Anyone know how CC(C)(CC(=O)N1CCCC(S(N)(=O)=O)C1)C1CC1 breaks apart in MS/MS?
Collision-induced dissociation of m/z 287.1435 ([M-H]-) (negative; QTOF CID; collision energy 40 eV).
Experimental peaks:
large [above 30% of base peak]: m/z 79.981 [H2NO2S-] 163.055 [C5H11N2O2S-]
medium [5-30%]: m/z 61.971 [NOS-] 78.973 [HNO2S-]
small [below 5%]: m/z 63.962 [O2S-]
